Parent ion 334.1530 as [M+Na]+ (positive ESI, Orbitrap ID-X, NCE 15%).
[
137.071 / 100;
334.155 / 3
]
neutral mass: 311.1634
candidate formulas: C10H23ClFN7O (+0.4 ppm), C11H21N9S (-0.9 ppm), C18H21N3O2 (+1.3 ppm), C8H22FN9OS (-4.6 ppm); 14 CHNOPSFCl formulas within 5 ppm
formula: C18H21N3O2
